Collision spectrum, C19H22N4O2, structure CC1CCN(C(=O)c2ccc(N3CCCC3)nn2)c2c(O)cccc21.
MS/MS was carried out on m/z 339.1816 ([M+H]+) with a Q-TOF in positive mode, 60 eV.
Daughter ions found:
s (over 30%): [148.0763, 120.0815, 77.0388]
m (5 to 30%): [131.0618, 104.0499, 92.0511, 91.0548, 78.0340]
